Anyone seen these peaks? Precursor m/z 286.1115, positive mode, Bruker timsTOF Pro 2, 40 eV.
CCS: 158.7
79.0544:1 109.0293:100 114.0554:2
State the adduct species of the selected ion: [M+H]+. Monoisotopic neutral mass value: 285.1035. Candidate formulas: C8H14F3N5O3 (-2.3 ppm), C13H19NO4S (+2.6 ppm), C9H19NO9 (-6.2 ppm), C7H20N5O3PS (+6.2 ppm), C10H23NO4S2 (-9.2 ppm); 25 CHNOPSFCl formulas within 10 ppm. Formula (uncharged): C13H19NO4S. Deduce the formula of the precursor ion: C13H20NO4S+. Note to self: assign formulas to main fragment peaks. 109.0293 C6H5O2+. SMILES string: Cc1ccc(C(=O)N2CCCC(S(C)(=O)=O)CC2)o1.
